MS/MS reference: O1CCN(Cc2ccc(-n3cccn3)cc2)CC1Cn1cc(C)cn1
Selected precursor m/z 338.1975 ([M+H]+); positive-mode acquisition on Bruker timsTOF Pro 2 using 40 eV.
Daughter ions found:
strong (>30%): 157.0765 [C10H9N2+]
medium (5-30%): 128.0625 [C10H8+] 130.0654 [C9H8N+]
weak (<5%): 127.0543 [C10H7+]
